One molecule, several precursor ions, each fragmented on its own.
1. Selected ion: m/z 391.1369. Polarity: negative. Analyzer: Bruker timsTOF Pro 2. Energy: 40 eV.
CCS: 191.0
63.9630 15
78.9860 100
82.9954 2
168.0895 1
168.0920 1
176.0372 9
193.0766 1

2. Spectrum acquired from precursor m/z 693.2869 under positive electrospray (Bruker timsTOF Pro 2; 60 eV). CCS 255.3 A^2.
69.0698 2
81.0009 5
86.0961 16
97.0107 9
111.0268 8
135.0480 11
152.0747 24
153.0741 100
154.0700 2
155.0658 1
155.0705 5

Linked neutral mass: 346.1387 from 391.1369 as [M+HCOO]-, 346.1398 from 693.2869 as [2M+H]+
1. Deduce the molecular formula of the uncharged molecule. C15H26N2O3S2
2. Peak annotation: from the [M+HCOO]- precursor, 176.0372 C6H10NO3S-; 78.9860 CH3O2S-; 63.9630 O2S-
3. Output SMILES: CC(CCS(C)(=O)=O)NC(=O)NC(c1cccs1)C(C)(C)C
